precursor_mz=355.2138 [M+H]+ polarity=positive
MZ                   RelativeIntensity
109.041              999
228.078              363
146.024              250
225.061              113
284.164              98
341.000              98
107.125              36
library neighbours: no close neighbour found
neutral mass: 354.2056
formula: C20H26N4O2
fragments: 228.078 C12H10N3O2+, 146.024 C8H4NO2+, 109.041 C5H5N2O+
smiles: Cc1c(C(=O)Nc2ccccc2C(=O)NC(C)C)cnn1C1CCCC1
instrument: Bruker timsTOF Pro 2
collision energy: 40 eV
